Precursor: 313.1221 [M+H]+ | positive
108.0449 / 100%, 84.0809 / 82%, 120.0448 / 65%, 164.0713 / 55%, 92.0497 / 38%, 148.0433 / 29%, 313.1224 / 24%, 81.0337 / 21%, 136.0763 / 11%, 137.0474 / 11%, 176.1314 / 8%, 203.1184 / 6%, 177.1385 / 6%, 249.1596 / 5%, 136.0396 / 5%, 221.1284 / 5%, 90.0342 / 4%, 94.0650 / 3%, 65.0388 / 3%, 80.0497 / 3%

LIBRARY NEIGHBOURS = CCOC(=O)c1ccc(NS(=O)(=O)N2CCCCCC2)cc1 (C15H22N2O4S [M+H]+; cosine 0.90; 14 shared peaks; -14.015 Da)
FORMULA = C14H20N2O4S
FRAGMENTS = 120.0448 C7H6NO+, 108.0449 C6H6NO+, 84.0809 C5H10N+
DIAGNOSTIC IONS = 84.0809 = tetrahydropyridinium (piperidine type)
SMILES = N1(S(=O)(=O)Nc2ccc(C(=O)OCC)cc2)CCCCC1
NAME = ethyl 4-[(piperidine-1-sulfonyl)amino]benzoate
INSTRUMENT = Bruker timsTOF Pro 2
COLLISION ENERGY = 20/40/60 eV combined
CCS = 173.9
